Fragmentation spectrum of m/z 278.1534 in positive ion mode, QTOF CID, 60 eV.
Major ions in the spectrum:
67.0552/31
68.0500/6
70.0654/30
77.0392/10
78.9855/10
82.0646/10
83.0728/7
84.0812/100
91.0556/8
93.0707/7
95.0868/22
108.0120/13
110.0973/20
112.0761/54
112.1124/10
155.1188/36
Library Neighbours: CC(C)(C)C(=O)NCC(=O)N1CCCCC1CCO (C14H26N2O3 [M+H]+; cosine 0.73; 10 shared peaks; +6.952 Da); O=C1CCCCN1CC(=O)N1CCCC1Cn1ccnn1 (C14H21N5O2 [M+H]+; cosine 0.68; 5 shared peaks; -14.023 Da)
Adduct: [M+H]+
Candidate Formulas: C11H23N3O3S (+0.4 ppm), C9H17F2N7O (-0.5 ppm), C19H19NO (-2.0 ppm), C11H21ClFN5 (-3.0 ppm), C6H18F3N7O2 (-4.6 ppm); 13 CHNOPSFCl formulas within 10 ppm
Formula: C11H23N3O3S
Diagnostic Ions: 84.0812 = tetrahydropyridinium (piperidine type)
Rdbe: 2
Smiles: CCNC(=O)N1CCCCC1CCNS(C)(=O)=O
Name: N-ethyl-2-(2-methanesulfonamidoethyl)piperidine-1-carboxamide
